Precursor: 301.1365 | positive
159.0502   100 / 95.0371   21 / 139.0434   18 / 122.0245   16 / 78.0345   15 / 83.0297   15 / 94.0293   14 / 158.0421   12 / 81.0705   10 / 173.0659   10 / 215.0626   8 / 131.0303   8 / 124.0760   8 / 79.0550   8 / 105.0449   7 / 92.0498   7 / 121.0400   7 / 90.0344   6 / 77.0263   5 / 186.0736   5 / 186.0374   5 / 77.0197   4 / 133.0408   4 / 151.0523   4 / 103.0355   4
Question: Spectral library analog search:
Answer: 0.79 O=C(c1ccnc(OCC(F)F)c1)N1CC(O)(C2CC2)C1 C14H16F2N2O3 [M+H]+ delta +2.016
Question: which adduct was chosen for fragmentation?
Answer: [M+H]+
Question: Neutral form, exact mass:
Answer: 300.1285
Question: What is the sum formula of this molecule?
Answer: C14H18F2N2O3
Question: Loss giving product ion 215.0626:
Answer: C5H10O
Question: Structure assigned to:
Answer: 1-[2-(2,2-difluoroethoxy)pyridine-4-carbonyl]-2,2-dimethylpyrrolidin-3-ol
Question: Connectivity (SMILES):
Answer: CC1(C)C(O)CCN1C(=O)c1ccnc(OCC(F)F)c1
Question: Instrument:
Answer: Bruker timsTOF Pro 2
Question: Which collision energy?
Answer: 60 eV
Question: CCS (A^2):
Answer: 171.5
